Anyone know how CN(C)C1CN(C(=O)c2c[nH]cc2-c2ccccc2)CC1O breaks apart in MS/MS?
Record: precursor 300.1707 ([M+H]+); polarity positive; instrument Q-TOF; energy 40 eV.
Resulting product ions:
87.0927|59 C4H11N2+ / 115.0549|173 / 131.1187|172 C6H15N2O+ / 142.0659|256 C10H8N+ / 170.0607|999 C11H8NO+
